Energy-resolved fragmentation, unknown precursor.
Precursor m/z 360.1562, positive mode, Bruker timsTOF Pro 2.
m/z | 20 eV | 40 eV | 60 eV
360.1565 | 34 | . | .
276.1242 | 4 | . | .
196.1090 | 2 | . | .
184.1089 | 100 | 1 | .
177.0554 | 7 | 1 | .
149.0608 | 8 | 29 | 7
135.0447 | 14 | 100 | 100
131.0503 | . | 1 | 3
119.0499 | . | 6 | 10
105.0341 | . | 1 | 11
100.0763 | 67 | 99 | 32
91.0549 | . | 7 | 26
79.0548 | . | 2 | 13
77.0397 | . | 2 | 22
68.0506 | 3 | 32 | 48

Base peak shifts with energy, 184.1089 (C8H14N3O2+) first, then 135.0447 (C8H7O2+) at the top of the ramp.
- How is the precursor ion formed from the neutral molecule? [M+H]+
- Composition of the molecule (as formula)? C18H21N3O5
- Structure, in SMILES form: COC1CC(c2nc(C)no2)N(C(=O)CCc2cccc3c2OCO3)C1
- Which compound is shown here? 3-(1,3-dioxaindan-4-yl)-1-[(2R,4S)-4-methoxy-2-(3-methyl-1,2,4-oxadiazol-5-yl)pyrrolidin-1-yl]propan-1-one
